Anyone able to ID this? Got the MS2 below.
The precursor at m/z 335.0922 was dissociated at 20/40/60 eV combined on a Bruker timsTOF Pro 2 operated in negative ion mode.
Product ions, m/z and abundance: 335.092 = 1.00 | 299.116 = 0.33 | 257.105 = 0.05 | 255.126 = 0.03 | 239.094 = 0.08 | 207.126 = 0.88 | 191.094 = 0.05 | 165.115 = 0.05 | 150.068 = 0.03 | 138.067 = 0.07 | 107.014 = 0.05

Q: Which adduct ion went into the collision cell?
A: [M-H]-
Q: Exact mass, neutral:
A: 336.0989
Q: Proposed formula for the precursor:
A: C15H16ClN4O3-
Q: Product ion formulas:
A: 299.116 C15H15N4O3-, 257.105 C13H13N4O2-, 239.094 C13H11N4O-, 207.126 C10H15N4O-, 191.094 C9H11N4O-, 165.115 C8H13N4-, 138.067 C6H8N3O-, 107.014 C6H3O2-
Q: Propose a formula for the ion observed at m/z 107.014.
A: C6H3O2-
Q: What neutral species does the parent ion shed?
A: ClH (hydrogen chloride) to 299.116
Q: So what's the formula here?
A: C15H17ClN4O3
Q: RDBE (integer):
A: 9
Q: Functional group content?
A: amide, piperidine, furan, pyrazole, aryl chloride
Q: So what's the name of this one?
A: N-{3-[1-(5-chlorofuran-2-carbonyl)piperidin-3-yl]-1H-pyrazol-4-yl}acetamide
Q: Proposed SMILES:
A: CC(=O)Nc1c[nH]nc1C1CCCN(C(=O)c2ccc(Cl)o2)C1
